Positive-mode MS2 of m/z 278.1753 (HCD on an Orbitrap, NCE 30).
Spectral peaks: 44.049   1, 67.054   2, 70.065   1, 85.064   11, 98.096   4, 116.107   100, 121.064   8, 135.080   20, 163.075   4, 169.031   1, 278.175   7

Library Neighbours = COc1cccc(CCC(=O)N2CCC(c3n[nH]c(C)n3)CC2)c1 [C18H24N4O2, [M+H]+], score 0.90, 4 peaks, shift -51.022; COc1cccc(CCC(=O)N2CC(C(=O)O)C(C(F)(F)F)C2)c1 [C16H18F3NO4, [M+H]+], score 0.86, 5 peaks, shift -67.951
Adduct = [M+H]+
Neutral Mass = 277.1678
Formula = C16H23NO3
Precursor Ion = C16H24NO3+
Fragments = 135.080 C9H11O+, 121.064 C8H9O+, 116.107 C6H14NO+, 98.096 C6H12N+, 85.064 C5H9O+
Smiles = COc1cccc(CCC(=O)N(C)CC2CCCO2)c1
